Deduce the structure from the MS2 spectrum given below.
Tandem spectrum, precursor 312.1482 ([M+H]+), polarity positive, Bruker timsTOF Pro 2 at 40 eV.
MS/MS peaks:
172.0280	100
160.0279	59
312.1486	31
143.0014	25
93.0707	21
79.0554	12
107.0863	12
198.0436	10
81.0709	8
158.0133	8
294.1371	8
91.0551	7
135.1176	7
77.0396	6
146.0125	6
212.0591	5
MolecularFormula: C15H22ClN3O2
Propose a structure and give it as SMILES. COc1ncc(Cl)c(N2CCCC2C2CCCCC2O)n1
